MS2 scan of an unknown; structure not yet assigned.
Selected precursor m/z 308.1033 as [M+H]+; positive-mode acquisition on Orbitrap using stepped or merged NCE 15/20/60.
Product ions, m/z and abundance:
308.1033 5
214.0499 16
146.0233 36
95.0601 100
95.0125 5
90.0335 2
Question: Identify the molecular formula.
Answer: C17H13N3O3
Question: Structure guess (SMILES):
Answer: O=C(Nc1ccccc1C(=O)Nc1ccncc1)c1ccco1
